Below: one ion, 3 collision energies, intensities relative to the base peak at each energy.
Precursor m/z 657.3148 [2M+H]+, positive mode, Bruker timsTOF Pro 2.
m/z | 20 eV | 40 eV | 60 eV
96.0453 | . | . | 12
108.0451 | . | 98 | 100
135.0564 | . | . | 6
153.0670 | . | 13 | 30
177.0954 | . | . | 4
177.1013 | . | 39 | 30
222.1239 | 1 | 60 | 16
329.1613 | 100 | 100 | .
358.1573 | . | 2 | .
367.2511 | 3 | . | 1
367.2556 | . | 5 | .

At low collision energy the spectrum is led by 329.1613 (C17H21N4O3+); at high energy, 108.0451 (C6H6NO+) takes over.
- Assign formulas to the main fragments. 329.1613 C17H21N4O3+; 222.1239 C11H16N3O2+; 177.1013 C10H13N2O+; 153.0670 C7H9N2O2+; 108.0451 C6H6NO+; 96.0453 C5H6NO+
- Candidate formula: C17H20N4O3
- Which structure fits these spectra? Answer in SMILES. CNC(=O)c1cc(OC2CCN(C(=O)c3cc[nH]c3C)C2)ccn1
